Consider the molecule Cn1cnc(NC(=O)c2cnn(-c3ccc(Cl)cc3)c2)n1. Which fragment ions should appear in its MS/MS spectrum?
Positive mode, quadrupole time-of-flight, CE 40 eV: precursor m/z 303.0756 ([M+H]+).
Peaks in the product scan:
-----
205.017 (rel. int. 100) C10H6ClN2O+
285.066 (rel. int. 61) C13H10ClN6+
179.038 (rel. int. 43) C9H8ClN2+
125.046 (rel. int. 26) C4H5N4O+
150.012 (rel. int. 12)
117.058 (rel. int. 10)
152.027 (rel. int. 9)
142.053 (rel. int. 8) C9H6N2+
177.022 (rel. int. 8) C9H6ClN2+
138.011 (rel. int. 7)
204.033 (rel. int. 6) C10H7ClN3+
144.068 (rel. int. 6) C9H8N2+
178.006 (rel. int. 5)
149.016 (rel. int. 5)
111.001 (rel. int. 5) C6H4Cl+
163.007 (rel. int. 4)
148.062 (rel. int. 4)
162.012 (rel. int. 4) C9H5ClN+
179.003 (rel. int. 3)
-----
